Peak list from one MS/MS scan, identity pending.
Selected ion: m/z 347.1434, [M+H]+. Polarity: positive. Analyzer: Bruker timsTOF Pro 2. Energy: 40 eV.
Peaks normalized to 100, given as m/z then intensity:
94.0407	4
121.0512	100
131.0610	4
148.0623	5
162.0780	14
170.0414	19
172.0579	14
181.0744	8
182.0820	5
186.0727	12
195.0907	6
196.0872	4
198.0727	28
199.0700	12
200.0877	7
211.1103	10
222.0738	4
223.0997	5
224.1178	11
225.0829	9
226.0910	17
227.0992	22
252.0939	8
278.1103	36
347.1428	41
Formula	C16H16F2N6O
Smiles	FC(F)Oc1cccc(N2CCN(c3ccc4nncn4n3)CC2)c1
